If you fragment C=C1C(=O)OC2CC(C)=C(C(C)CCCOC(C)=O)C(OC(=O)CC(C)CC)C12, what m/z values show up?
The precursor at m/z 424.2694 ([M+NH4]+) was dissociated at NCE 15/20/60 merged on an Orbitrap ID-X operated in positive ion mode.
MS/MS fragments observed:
+++ over 30% at m/z 129.0700 / 143.0857 / 185.1329 / 213.1280 / 291.1597.
++ 5 to 30% at m/z 105.0700 / 128.0622 / 131.0857 / 142.0780 / 147.0806 / 157.1014 / 175.0758 / 195.1173 / 231.1386 / 245.1542 / 319.1911.
